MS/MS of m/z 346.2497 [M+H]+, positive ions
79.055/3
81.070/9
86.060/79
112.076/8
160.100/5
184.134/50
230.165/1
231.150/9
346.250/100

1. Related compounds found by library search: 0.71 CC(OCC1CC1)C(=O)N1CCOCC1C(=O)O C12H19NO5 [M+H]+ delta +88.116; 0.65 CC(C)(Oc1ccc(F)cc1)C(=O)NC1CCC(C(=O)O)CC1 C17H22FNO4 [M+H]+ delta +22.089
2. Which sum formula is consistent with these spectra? C20H31N3O2
3. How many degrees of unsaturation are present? 7
4. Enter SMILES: O=C(CCCN1CCN(c2ccccc2)CC1)NC1CCC(O)CC1
5. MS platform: Bruker timsTOF Pro 2
6. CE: 20/40/60 eV combined
7. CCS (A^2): 196.1
